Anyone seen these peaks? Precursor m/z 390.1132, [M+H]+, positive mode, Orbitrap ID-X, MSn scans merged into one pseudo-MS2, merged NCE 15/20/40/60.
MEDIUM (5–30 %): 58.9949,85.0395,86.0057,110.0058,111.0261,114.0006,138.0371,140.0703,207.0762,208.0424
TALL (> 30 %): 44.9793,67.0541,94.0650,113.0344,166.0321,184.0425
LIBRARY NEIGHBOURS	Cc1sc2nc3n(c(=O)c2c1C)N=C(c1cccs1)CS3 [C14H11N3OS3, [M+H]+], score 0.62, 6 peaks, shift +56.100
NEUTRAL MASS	389.1045
CANDIDATE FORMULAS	C11H19N9O3S2 (+1.8 ppm), C15H21Cl2F4N3 (+2.7 ppm), C18H19N3O5S (+3.6 ppm), C14H25ClFNO6S (-4.1 ppm); 70 CHNOPSFCl formulas within 5 ppm
FORMULA	C18H19N3O5S
FRAGMENTS	184.0425 C8H10NO2S+, 166.0321 C8H8NOS+, 113.0344 C4H5N2O2+, 94.0650 C6H8N+, 67.0541 C5H7+
CLASS	Lactams / Beta lactams
SMILES	CC=CC1=C(C(=O)O)N2C(=O)C(NC(=O)C(N)c3ccc(O)cc3)C2SC1
NAME	Cefprozil
